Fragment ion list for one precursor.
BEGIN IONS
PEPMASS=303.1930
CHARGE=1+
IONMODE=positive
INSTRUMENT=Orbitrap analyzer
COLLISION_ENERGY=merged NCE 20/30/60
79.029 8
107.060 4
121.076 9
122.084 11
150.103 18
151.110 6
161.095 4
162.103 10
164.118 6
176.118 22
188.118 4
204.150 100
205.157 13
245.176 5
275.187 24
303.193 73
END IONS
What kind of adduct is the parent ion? [M+H]+. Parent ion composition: C15H23N6O+. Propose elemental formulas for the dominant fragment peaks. 204.150 C12H18N3+; 176.118 C10H14N3+; 162.103 C9H12N3+; 150.103 C8H12N3+; 122.084 C7H10N2+. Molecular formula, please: C15H22N6O. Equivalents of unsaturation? 8. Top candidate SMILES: CC(C)c1nccc(N2CCCC(n3cc(CO)nn3)C2)n1.
